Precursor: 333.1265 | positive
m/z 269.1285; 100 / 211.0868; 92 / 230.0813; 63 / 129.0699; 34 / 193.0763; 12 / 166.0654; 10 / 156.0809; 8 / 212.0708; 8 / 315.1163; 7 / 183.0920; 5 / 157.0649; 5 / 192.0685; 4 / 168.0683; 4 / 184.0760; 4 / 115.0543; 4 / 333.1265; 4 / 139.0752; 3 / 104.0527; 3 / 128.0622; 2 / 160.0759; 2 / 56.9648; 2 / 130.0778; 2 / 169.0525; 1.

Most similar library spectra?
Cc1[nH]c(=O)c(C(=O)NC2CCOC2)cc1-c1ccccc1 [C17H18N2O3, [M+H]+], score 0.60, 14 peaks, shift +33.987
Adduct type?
[M+H]+
Possible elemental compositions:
C17H20N2O3S (-0.7 ppm), C12H21ClN6OS (+1.9 ppm), C18H13FN6 (+2.0 ppm), C14H18F2N2O5 (+2.5 ppm), C14H21FN2O4S (-4.2 ppm); 37 CHNOPSFCl formulas within 5 ppm
What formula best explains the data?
C17H20N2O3S
Identify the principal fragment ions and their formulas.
269.1285 C16H17N2O2+; 211.0868 C13H11N2O+; 193.0763 C13H9N2+; 166.0654 C12H8N+; 156.0809 C11H10N+
Any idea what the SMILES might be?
[nH]1c(C)c(-c2ccccc2)cc(C(=O)NC(C)C[S+](C)[O-])c1=O
Instrument:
Orbitrap ID-X
Which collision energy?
stepped or merged NCE 20/30/60
